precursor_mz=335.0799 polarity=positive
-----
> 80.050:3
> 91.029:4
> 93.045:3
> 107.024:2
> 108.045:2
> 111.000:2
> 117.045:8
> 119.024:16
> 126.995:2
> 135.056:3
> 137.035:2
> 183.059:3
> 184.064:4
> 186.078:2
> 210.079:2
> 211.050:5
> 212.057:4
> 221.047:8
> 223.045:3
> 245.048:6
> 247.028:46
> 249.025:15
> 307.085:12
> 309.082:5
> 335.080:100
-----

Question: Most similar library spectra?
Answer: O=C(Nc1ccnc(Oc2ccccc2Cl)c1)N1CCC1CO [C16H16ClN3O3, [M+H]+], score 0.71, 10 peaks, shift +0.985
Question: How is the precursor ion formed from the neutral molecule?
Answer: [M+H]+
Question: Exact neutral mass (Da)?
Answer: 334.0720
Question: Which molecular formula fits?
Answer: C16H15ClN2O4
Question: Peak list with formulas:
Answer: 307.085 C15H16ClN2O3+; 247.028 C12H8ClN2O2+; 245.048 C13H10ClN2O+; 221.047 C11H10ClN2O+; 211.050 C12H7N2O2+; 119.024 C6H3N2O+; 117.045 C7H5N2+; 91.029 C5H3N2+
Question: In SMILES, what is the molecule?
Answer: C1(C(=O)Nc2ccc(Oc3ccc(Cl)cc3)nc2)COCCO1
Question: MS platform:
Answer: Bruker timsTOF Pro 2
Question: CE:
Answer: stepped 20/40/60 eV
Question: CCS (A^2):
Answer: 184.4
